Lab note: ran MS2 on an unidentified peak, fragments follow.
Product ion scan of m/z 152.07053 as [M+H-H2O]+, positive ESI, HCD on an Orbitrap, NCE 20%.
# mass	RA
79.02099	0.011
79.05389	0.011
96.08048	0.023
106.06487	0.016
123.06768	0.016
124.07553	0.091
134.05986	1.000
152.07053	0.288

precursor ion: C8H10NO2+
neutral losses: H2O (water) to 134.05986; CO (carbon monoxide) to 124.07553
formula: C8H11NO3
class: Pyridines and derivatives / Pyridoxines
name: pyridoxine
smiles: Cc1ncc(CO)c(CO)c1O
reported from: Homo sapiens, Escherichia coli
